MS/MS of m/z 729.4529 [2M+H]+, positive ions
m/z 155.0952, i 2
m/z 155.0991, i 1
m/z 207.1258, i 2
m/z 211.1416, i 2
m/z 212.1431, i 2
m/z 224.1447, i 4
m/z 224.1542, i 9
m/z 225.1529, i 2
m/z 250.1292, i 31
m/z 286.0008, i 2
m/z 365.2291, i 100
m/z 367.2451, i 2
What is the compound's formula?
C17H28N6O3
What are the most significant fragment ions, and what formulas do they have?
365.2291 C17H29N6O3+, 250.1292 C11H16N5O2+
Best-matching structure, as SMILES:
C1CCCC(CNC(=O)N2CCC(N(C)Cc3cc(=O)[nH]c(N)n3)C2)O1
Instrument:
Bruker timsTOF Pro 2
Collision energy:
60 eV
Collision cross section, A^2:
279.9
